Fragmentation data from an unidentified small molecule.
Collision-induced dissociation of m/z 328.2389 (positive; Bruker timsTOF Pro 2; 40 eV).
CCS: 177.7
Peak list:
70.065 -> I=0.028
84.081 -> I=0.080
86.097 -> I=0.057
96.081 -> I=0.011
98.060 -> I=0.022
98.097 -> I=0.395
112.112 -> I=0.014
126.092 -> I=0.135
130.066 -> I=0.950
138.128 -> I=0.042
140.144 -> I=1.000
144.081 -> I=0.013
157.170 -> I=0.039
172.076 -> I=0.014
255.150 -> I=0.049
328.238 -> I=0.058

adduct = [M+H]+
precursor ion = C20H30N3O+
diagnostic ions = 130.066 = indolylmethyl (quinolinium); 84.081 = tetrahydropyridinium (piperidine type)
formula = C20H29N3O
groups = amide; tertiary amine; benzene ring; indole; piperidine
smiles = c1ccc2c(CCC(=O)NC3CCN(CCCC)CC3)c[nH]c2c1
name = N-(1-butylpiperidin-4-yl)-3-(1H-indol-3-yl)propanamide
